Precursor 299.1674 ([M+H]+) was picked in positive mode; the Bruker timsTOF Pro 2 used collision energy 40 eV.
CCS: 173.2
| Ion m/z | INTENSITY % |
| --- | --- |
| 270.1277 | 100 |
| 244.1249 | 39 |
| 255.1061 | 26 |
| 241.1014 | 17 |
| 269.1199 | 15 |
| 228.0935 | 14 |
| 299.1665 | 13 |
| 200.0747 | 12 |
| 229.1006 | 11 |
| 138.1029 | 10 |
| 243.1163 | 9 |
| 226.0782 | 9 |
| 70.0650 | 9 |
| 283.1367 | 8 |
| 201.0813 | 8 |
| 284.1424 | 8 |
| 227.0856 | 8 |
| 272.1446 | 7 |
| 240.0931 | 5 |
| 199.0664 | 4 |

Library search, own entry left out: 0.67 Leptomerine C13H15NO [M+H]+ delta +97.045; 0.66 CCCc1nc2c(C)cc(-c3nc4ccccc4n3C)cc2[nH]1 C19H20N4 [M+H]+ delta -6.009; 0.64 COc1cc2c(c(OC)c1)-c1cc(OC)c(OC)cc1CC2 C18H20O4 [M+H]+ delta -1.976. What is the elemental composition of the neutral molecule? C17H19FN4. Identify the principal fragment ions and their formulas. 284.1424 C16H17FN4+; 283.1367 C16H16FN4+; 270.1277 C15H15FN4+; 269.1199 C15H14FN4+; 255.1061 C14H12FN4+; 241.1014 C14H12FN3+; 228.0935 C13H11FN3+; 226.0782 C13H9FN3+. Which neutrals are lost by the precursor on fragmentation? CH3 (a methyl radical) to 284.1424. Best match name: 2-ethyl-3-(4-fluorophenyl)-N,N,5-trimethylpyrazolo[1,5-a]pyrimidin-7-amine. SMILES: CCc1nn2c(N(C)C)cc(C)nc2c1-c1ccc(F)cc1.
